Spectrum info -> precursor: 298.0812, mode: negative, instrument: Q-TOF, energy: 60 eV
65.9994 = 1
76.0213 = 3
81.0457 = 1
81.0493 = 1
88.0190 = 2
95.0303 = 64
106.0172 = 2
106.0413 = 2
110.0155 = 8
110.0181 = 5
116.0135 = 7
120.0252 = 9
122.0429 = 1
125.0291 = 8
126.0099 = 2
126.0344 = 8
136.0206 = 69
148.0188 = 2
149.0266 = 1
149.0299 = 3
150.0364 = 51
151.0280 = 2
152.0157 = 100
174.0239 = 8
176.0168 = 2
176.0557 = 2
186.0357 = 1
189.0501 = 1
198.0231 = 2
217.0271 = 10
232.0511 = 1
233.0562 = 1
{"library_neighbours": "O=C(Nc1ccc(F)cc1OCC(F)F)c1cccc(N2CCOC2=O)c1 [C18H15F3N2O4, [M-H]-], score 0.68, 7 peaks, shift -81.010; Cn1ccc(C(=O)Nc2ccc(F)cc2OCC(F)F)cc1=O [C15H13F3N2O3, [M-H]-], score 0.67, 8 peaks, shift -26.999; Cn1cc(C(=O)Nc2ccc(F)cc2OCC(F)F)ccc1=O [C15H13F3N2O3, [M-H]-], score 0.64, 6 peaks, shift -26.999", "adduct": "[M-H]-", "candidate_formulas": "C13H12F3N3O2 (+1.1 ppm), C10H14ClN7O2 (-4.3 ppm), C13H15F2N3OS (-6.4 ppm), C13H18ClN3OS (+8.6 ppm); 38 CHNOPSFCl formulas within 10 ppm", "formula": "C13H12F3N3O2", "smiles": "c1cc(F)cc(OCC(F)F)c1NC(=O)c1cnn(C)c1"}
